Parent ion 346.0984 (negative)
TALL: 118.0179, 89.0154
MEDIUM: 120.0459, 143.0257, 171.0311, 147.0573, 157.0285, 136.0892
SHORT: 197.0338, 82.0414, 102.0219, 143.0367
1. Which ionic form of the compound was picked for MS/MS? [M-H]-
2. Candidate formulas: C10H20F2N3O6P (-0.3 ppm), C15H17N5O3S (+1.3 ppm), C15H15ClFN7 (-1.4 ppm), C17H18ClN3O3 (+5.8 ppm), C14H22Cl2F3NO (+7.6 ppm); 82 CHNOPSFCl formulas within 10 ppm
3. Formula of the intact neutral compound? C15H17N5O3S
4. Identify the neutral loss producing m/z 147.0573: C7H9N3O2S
5. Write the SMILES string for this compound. CCc1noc2ncc(S(=O)(=O)Nc3ccnn3CC3CC3)cc12
6. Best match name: N-[1-(cyclopropylmethyl)-1H-pyrazol-5-yl]-3-ethyl-[1,2]oxazolo[5,4-b]pyridine-5-sulfonamide
7. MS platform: Bruker timsTOF Pro 2
8. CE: 60 eV
9. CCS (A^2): 177.4
